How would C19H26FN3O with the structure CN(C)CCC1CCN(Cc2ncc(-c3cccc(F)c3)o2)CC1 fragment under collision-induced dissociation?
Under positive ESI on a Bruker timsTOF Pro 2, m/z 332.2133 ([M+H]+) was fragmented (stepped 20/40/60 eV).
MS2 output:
287.156 100%; 121.045 48%; 124.112 35%; 96.081 34%; 176.051 34%;
169.170 17%; 126.128 17%; 332.213 16%; 101.038 7%; 98.096 3%;
94.065 3%; 123.024 3%; 70.065 2%
Ion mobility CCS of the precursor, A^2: 181.1
